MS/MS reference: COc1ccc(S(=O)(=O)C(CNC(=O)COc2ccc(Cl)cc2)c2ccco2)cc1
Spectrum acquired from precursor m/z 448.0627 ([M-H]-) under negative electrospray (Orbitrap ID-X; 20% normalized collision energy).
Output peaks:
251.039;42% C12H11O4S- / 184.017;29% C8H7ClNO2- / 171.012;100% C7H7O3S- / 126.012;3%
